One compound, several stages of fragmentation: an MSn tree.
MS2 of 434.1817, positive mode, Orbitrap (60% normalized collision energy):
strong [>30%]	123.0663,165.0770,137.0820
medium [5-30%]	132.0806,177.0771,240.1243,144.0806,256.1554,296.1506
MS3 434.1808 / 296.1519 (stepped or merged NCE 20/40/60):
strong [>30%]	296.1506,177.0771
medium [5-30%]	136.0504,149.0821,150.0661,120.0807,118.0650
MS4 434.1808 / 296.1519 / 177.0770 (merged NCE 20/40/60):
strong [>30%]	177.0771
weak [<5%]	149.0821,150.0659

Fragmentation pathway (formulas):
C23H24N5O4+, minus C7H6O3 gives C16H18N5O+, minus C8H9N gives C8H9N4O+
Q: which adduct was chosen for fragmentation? [M+H]+. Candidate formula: C23H23N5O4. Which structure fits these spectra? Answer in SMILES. O=C(COc1ccc2c(c1)OCO2)Nc1cc(N2CCN(c3ccccc3)CC2)ncn1.
